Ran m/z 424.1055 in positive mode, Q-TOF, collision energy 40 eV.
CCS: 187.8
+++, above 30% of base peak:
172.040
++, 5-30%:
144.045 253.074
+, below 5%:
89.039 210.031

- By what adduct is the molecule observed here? [M+H]+
- MONOISOTOPIC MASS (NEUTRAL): 423.0977
- What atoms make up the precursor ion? C18H17F3N5O2S+
- Fragment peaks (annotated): 253.074 C8H12F3N4S+; 210.031 C6H7F3N3S+
- m/z 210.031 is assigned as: C6H7F3N3S+
- What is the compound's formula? C18H16F3N5O2S
- Total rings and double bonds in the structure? 12
- Please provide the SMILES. O=C(c1c[nH]c(=O)c2ccccc12)N1CCCN(c2nnc(C(F)(F)F)s2)CC1
- Best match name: 4-{4-[5-(trifluoromethyl)-1,3,4-thiadiazol-2-yl]-1,4-diazepane-1-carbonyl}-1,2-dihydroisoquinolin-1-one
